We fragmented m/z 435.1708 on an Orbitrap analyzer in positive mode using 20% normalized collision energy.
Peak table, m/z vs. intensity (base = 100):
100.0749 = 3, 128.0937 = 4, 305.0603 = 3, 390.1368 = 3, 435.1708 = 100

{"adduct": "[M+H]+", "neutral_mass": "434.1640", "formula": "C23H25F3N2OS", "smiles": "c1(C(F)(F)F)ccc2c(c1)C(=CCCN1CCN(CCO)CC1)c1ccccc1S2", "name": "Flupenthixol"}
